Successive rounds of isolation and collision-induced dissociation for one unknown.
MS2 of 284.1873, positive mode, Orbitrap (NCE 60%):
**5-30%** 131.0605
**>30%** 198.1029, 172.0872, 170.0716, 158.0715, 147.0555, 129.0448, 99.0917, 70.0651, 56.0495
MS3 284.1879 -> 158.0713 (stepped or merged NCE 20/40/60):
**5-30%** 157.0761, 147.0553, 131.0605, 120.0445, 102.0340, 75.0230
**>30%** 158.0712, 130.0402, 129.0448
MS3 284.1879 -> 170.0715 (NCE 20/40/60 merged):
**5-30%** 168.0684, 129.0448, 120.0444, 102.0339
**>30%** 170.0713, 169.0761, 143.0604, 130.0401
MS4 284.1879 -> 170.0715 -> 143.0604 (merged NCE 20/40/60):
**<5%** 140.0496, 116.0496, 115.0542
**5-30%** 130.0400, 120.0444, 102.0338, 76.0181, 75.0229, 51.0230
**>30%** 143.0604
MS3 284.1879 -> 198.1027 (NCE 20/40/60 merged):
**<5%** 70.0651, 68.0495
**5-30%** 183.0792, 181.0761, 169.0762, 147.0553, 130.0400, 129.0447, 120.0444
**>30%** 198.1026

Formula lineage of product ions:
C16H22N5+ -(C7H14N2)-> C9H8N3+
C16H22N5+ -(C6H14N2)-> C10H8N3+ -(CHN)-> C9H7N2+
C16H22N5+ -(C4H10N2)-> C12H12N3+
1. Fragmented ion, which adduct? [M+H]+
2. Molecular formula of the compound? C16H21N5
3. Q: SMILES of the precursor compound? c1ccc2nc(N3CCC(N4CCNCC4)C3)cnc2c1
